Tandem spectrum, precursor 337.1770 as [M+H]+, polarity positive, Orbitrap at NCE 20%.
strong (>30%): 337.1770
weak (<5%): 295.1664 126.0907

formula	C18H20N6O
smiles	CC(=O)N1CCCN(c2cc(-c3ccccc3)nc3ncnn23)CC1
